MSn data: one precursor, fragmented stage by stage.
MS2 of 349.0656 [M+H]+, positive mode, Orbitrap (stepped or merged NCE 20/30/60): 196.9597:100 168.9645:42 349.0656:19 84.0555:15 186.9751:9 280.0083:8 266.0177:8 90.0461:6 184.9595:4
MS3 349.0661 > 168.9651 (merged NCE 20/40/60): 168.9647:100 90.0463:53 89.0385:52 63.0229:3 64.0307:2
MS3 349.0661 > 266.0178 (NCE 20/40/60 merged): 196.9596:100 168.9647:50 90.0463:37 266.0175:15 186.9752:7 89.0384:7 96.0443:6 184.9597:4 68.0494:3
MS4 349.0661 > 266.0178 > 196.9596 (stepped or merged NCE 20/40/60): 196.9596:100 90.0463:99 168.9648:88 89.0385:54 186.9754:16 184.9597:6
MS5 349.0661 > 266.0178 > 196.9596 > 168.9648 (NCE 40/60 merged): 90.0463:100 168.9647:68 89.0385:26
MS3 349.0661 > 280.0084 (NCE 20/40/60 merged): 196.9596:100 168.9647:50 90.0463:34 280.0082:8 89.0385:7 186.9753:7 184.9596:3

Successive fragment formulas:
C15H18BrN4O+ -(C8H12N4O)-> C7H6Br+
C15H18BrN4O+ -(C3H5N3)-> C12H13BrNO+ -(C4H7N)-> C8H6BrO+ -(CO)-> C7H6Br+
Write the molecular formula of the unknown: C15H17BrN4O. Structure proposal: Cc1ccc(Br)cc1C(=O)N1CCCC1c1nncn1C.
